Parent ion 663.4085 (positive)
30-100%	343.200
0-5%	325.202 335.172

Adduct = [2M+Na]+
Formula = C18H28N2O3
Fragments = 343.200 C18H28N2NaO3+
Instrument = Bruker timsTOF Pro 2
Collision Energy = 60 eV
Ccs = 252.8
